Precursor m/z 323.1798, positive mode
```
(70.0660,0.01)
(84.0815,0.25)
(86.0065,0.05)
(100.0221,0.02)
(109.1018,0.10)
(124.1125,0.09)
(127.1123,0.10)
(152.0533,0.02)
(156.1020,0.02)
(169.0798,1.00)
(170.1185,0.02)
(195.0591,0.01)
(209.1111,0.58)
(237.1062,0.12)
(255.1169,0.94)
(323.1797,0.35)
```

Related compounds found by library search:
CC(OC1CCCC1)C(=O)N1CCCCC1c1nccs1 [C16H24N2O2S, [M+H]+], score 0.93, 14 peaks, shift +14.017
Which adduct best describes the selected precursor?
[M+H]+
What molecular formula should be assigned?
C17H26N2O2S
Peak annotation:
255.1169 C12H19N2O2S+; 209.1111 C11H17N2S+; 169.0798 C8H13N2S+
Which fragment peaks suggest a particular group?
84.0815 = tetrahydropyridinium (piperidine type)
Structure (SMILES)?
CCC(OC1CCCC1)C(=O)N1CCCCC1c1nccs1
Compound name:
2-(cyclopentyloxy)-1-[2-(1,3-thiazol-2-yl)piperidin-1-yl]butan-1-one
Instrument:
Bruker timsTOF Pro 2
Collision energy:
20 eV
CCS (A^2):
175.2
